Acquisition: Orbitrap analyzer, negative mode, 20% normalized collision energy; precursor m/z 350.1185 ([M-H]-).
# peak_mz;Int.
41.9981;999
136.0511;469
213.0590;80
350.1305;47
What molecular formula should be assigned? C16H19ClFN5O. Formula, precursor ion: C16H18ClFN5O-. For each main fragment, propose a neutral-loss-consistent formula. 136.0511 C6H6N3O-, 41.9981 CNO-. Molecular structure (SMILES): Cc1cc(CNC(=O)N2CCN(c3ccc(F)cc3Cl)CC2)n[nH]1. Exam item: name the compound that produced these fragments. 4-(2-chloro-4-fluorophenyl)-N-[(3-methyl-1H-pyrazol-5-yl)methyl]piperazine-1-carboxamide.
